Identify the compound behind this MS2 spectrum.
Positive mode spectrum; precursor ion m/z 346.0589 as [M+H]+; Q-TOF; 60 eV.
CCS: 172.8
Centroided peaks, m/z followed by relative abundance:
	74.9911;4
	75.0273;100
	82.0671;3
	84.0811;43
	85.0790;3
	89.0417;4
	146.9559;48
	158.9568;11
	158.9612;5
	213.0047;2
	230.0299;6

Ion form [M+H]+; neutral M computed as 346.0589 - 1.0073 = 345.0516.
Allowing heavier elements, C13H20BrN3OS fits at +1.7 ppm (RDBE 5).
Major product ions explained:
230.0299 C8H13BrN3+, loss of C5H8OS
158.9568 C4H4BrN2+, loss of C9H17NOS
146.9559 C3H4BrN2+, loss of C10H17NOS
89.0417 C4H9S+, loss of C9H12BrN3O
84.0811 C5H10N+, loss of C8H11BrN2OS; tetrahydropyridinium (piperidine type)
82.0671 C5H8N+, loss of C8H13BrN2OS
75.0273 C3H7S+, loss of C10H14BrN3O
Answer: C13H20BrN3OS, CSC(C)CC(=O)N1CCC(n2cc(Br)cn2)CC1
